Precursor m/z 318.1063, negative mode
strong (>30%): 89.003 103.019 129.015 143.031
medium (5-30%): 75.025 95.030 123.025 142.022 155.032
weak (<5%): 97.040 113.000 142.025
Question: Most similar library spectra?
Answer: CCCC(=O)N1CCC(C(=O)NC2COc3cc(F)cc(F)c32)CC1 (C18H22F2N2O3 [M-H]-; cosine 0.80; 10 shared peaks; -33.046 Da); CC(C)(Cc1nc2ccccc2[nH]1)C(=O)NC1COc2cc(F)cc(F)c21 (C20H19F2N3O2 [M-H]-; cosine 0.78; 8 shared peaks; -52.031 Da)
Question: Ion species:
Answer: [M-H]-
Question: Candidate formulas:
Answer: C9H15F2N9S (-1.1 ppm), C16H15F2N3O2 (+1.1 ppm), C9H12F3N9O (+5.9 ppm); 50 CHNOPSFCl formulas within 10 ppm
Question: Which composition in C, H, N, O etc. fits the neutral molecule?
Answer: C16H15F2N3O2
Question: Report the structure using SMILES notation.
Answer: C#CCCC1(CCC(=O)NC2COc3cc(F)cc(F)c32)N=N1
Question: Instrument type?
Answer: Bruker timsTOF Pro 2
Question: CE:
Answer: 60 eV
Question: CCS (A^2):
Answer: 168.2
